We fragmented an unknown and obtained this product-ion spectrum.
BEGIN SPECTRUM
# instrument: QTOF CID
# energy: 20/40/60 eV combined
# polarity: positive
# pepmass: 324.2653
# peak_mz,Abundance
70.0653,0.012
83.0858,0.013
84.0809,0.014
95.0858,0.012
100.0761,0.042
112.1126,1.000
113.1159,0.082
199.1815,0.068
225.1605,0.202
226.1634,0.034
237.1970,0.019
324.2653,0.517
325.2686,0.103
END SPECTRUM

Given [M+H]+, one obtains M = 324.2653 - 1.0073 = 323.2580 Da.
How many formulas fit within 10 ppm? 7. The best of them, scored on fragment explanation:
C11H33N9S +0.2 ppm, 65%
C18H33N3O2 +2.3 ppm, 86%
C11H30FN9O +7.1 ppm, 73%
C13H31F2N7 -8.9 ppm, 65%
The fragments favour C18H33N3O2 (+2.3 ppm; RDBE 4).
Candidate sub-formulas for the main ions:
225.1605 C12H21N2O2+, loss of C6H13N
199.1815 C11H23N2O+, loss of C7H11NO
112.1126 C7H14N+, loss of C11H20N2O2
100.0761 C5H10NO+, loss of C13H24N2O; methylene-morpholinium
Possible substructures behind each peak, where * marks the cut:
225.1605 *C(=O)N1CCC(CCN2CCOCC2)CC1
199.1815 *N1CCC(CCN2CCOCC2)CC1
112.1126 *CCC1CCN(*)CC1
100.0761 *CN1CCOCC1
Conclusion: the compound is O=C(NC1CCCCC1)N1CCC(CCN2CCOCC2)CC1, formula C18H33N3O2.
